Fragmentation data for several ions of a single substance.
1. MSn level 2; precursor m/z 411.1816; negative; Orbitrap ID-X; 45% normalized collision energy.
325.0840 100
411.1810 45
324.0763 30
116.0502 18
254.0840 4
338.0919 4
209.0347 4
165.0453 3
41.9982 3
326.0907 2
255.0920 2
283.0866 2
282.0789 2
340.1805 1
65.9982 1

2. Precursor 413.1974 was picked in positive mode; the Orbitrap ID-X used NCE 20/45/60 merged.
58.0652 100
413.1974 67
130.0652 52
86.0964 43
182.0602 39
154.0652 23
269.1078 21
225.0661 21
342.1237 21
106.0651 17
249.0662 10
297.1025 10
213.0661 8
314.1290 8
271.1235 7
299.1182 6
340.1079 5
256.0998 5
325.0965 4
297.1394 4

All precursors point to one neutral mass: 412.1889 from 411.1816 as [M-H]-, 412.1901 from 413.1974 as [M+H]+.
{"formula": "C25H24N4O2", "fragments": "from the [M-H]- precursor, 338.0919 C21H12N3O2-; 325.0840 C20H11N3O2-; 324.0763 C20H10N3O2-; 254.0840 C18H10N2-; 116.0502 C8H6N-", "class": "Organoheterocyclic compounds > Indoles and derivatives > N-alkylindoles", "smiles": "CN(C)CCCn1cc(C2=C(c3c[nH]c4ccccc34)C(=O)NC2=O)c2ccccc21", "name": "bisindolylmaleimide i"}
